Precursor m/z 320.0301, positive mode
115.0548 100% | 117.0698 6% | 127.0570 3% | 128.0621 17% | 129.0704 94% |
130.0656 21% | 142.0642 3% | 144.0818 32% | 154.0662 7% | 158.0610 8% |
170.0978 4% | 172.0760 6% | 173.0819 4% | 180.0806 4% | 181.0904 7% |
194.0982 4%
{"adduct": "[M+H-NH3]+", "neutral_mass": "336.0473", "formula": "C15H17BrN2O2", "fragments": "181.0904 C13H11N+; 172.0760 C11H10NO+; 154.0662 C11H8N+; 144.0818 C10H10N+; 129.0704 C10H9+; 128.0621 C10H8+; 117.0698 C9H9+; 115.0548 C9H7+", "rdbe": "8", "smiles": "Cc1cc2c(cc1Br)CN(C(=O)C1CC1C(N)=O)CC2", "instrument": "Bruker timsTOF Pro 2", "collision_energy": "60 eV", "ccs": "166.3"}
